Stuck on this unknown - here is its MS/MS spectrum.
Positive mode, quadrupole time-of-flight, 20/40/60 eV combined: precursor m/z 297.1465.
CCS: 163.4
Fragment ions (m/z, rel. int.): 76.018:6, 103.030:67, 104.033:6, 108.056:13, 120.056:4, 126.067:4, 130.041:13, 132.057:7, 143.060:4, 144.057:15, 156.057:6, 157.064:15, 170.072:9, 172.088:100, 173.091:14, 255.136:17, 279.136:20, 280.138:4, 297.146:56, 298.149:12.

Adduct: [M+H]+
Precursor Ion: C15H17N6O+
Formula: C15H16N6O
Name: N-{1-[1-(6-cyanopyridin-2-yl)pyrrolidin-3-yl]-1H-pyrazol-3-yl}acetamide
Smiles: c1(N2CCC(n3ccc(NC(C)=O)n3)C2)cccc(C#N)n1
